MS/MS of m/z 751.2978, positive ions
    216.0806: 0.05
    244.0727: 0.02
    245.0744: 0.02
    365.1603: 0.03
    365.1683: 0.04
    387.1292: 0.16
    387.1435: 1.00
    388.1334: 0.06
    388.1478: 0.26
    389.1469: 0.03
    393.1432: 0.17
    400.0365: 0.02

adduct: [2M+Na]+
neutral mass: 364.1535
formula: C20H20N4O3
smiles: Cc1ccc(C)c(NC(=O)CN(C)C(=O)c2n[nH]c(=O)c3ccccc23)c1
name: N-(2,5-dimethylphenyl)-2-[N-methyl-1-(4-oxo-3,4-dihydrophthalazin-1-yl)formamido]acetamide
instrument: Bruker timsTOF Pro 2
collision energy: 20/40/60 eV combined
ccs: 262.7
